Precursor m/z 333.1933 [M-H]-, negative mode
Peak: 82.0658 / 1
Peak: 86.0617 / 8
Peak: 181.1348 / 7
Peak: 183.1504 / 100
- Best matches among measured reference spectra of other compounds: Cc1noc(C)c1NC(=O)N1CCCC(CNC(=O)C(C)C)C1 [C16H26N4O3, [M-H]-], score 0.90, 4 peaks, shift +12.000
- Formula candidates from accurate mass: C17H26N4O3 (+0.3 ppm), C12H27ClN8O (+2.8 ppm), C12H26F4N4O2 (+4.2 ppm); 20 CHNOPSFCl formulas within 10 ppm
- Which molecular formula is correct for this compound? C17H26N4O3
- Give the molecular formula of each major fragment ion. 183.1504 C10H19N2O-, 181.1348 C10H17N2O-, 86.0617 C4H8NO-
- What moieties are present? amide, urea, pyridine, piperidine
- Putative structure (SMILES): CC(C)C(=O)NCC1CCCN(C(=O)Nc2cccn(C)c2=O)C1
- Instrument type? Bruker timsTOF Pro 2
- CE: 40 eV
- Collision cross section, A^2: 181.7
